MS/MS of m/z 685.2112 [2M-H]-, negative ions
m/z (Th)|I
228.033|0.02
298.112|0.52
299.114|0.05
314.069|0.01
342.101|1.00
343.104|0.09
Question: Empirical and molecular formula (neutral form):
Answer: C15H21NO6S
Question: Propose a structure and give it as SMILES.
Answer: CCOc1ccc(S(=O)(=O)N2CCC(C(=O)O)C2)cc1OCC
Question: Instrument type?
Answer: Bruker timsTOF Pro 2
Question: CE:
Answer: 40 eV
Question: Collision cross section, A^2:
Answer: 242.2
